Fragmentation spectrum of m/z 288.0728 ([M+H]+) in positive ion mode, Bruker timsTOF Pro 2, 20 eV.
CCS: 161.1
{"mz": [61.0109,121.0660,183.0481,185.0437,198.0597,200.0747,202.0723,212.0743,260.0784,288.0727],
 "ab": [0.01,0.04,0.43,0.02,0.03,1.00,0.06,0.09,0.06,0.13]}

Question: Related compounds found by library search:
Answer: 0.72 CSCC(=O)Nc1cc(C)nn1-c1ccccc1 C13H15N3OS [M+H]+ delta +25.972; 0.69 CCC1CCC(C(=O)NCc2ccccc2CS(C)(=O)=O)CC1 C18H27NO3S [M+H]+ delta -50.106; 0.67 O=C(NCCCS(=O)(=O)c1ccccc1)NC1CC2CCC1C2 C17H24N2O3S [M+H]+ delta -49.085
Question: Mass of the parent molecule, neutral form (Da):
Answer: 287.0650
Question: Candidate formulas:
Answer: C12H17NO3S2 (+1.9 ppm), C9H18FNO4S2 (-2.1 ppm), C8H17NO8S (-6.8 ppm); 35 CHNOPSFCl formulas within 10 ppm
Question: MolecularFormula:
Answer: C12H17NO3S2
Question: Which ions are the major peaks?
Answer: 260.0784 C11H18NO2S2+; 212.0743 C10H14NO2S+; 200.0747 C9H14NO2S+; 198.0597 C9H12NO2S+; 183.0481 C9H11O2S+
Question: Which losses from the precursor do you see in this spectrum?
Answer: CO (carbon monoxide) to 260.0784
Question: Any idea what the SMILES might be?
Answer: CSCC(=O)NCCc1ccc(S(C)(=O)=O)cc1
